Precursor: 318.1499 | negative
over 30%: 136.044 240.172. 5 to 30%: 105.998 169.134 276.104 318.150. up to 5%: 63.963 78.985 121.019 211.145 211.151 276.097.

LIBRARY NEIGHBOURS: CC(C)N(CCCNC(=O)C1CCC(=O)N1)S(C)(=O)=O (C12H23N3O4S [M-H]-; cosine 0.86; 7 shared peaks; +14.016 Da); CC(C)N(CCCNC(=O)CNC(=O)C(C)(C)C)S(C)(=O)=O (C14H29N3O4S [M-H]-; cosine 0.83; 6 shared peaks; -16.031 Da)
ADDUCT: [M-H]-
FORMULA: C13H25N3O4S
FRAGMENTS: 276.104 C10H18N3O4S-; 240.172 C12H22N3O2-; 136.044 C4H10NO2S-
RDBE: 3
SMILES: CC(C)N(CCCNC(=O)C1CCC(=O)NC1)S(C)(=O)=O
INSTRUMENT: Bruker timsTOF Pro 2
COLLISION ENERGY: stepped 20/40/60 eV
CCS: 176.5
